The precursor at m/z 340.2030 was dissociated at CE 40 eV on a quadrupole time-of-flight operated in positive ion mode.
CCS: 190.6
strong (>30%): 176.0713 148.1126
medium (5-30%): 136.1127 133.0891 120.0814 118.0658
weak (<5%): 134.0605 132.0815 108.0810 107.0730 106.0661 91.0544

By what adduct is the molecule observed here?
[M+H]+
What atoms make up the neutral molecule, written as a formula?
C20H25N3O2
Which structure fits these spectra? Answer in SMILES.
CCN(C)c1ccccc1CNC(=O)c1ccc(CNC(C)=O)cc1
